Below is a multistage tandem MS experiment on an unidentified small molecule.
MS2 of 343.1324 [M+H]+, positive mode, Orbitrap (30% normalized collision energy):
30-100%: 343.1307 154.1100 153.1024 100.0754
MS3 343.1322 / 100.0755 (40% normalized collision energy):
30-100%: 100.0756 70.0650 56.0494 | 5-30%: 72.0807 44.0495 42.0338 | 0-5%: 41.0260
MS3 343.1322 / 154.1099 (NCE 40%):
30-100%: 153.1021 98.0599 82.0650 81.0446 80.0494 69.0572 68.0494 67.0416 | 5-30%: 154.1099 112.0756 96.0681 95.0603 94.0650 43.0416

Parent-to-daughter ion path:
C15H23N2O5S+, minus C10H13NO4S gives C5H10NO+
C15H23N2O5S+, minus C7H9O4S gives C8H14N2O+
Suggest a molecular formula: C15H22N2O5S. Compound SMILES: COc1ccccc1S(=O)(=O)N1CC(O)C(N2CCOCC2)C1.
